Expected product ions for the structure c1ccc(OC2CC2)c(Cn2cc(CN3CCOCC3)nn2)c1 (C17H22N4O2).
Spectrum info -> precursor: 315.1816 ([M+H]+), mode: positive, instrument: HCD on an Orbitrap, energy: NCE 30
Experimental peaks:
m/z,intensidade,atribuição
43.0177,2,C2H3O+
91.0540,89,C7H7+
107.0490,10,C7H7O+
110.0838,2,
117.0695,2,C9H9+
119.0490,4,C8H7O+
119.0853,37,C9H11+
129.0697,6,C10H9+
132.0567,5,
145.0647,3,C10H9O+
147.0803,100,C10H11O+
152.1186,4,
182.0934,3,
315.1821,2,C17H23N4O2+
